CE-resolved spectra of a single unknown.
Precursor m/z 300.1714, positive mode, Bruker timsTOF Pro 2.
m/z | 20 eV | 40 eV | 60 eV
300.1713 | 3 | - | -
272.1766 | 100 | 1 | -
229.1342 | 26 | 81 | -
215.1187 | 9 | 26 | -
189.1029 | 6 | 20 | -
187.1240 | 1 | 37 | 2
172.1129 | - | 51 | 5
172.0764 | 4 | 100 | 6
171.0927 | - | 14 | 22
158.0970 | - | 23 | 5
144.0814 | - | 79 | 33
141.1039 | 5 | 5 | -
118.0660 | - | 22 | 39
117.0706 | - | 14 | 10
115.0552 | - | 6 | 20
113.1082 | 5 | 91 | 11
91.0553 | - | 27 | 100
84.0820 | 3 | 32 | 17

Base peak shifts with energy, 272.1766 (C16H22N3O+) first, then 91.0553 (C7H7+) at the top of the ramp.
Adduct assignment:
[M+H]+
Main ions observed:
272.1766 C16H22N3O+; 229.1342 C14H17N2O+; 215.1187 C13H15N2O+; 189.1029 C11H13N2O+; 187.1240 C12H15N2+; 172.0764 C11H10NO+; 171.0927 C11H11N2+; 144.0814 C10H10N+
Deduce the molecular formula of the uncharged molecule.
C17H21N3O2
Suggested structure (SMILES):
c1(-c2cc(CN3CCNC(=O)C3CC)on2)ccc(C)cc1
Which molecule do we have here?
3-ethyl-4-{[3-(4-methylphenyl)-1,2-oxazol-5-yl]methyl}piperazin-2-one
